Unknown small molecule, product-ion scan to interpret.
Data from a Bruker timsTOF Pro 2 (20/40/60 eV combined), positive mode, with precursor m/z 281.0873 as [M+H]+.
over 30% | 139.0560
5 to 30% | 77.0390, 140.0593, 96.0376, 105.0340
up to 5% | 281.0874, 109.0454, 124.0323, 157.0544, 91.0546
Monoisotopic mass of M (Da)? 280.0794
Precursor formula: C12H14FN4OS+
Can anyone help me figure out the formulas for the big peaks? 139.0560 C8H8FO+; 109.0454 C7H6F+; 105.0340 C7H5O+; 96.0376 C6H5F+; 77.0390 C6H5+
Peak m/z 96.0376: C6H5F+
Product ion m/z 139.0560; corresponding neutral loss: C4H6N4S
Which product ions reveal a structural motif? 109.0454 = fluorobenzyl, 77.0390 = phenyl
Candidate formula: C12H13FN4OS
Calculate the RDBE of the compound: 8
Contained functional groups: methoxy; aniline nitrogen; thioether; benzene ring; pyrimidine; aryl fluoride
Can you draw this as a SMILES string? n1c(N)cc(N)nc1SCc1ccc(OC)c(F)c1
